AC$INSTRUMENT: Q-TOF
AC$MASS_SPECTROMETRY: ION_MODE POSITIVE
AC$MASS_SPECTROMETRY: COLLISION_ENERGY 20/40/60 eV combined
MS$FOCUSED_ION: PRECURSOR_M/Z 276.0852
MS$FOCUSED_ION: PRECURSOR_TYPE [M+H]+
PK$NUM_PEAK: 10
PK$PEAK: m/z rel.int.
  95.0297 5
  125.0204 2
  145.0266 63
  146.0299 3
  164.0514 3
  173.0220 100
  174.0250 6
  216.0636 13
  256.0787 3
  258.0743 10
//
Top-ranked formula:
C12H12F3NO3
Substructures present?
carboxylic acid, amide, benzene ring, trifluoromethyl
Write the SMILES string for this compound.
CN(CCC(=O)O)C(=O)c1ccccc1C(F)(F)F
